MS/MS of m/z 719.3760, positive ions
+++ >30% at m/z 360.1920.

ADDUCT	[2M+H]+
FORMULA	C19H25N3O4
INSTRUMENT	Bruker timsTOF Pro 2
COLLISION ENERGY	20 eV
CCS	260.9
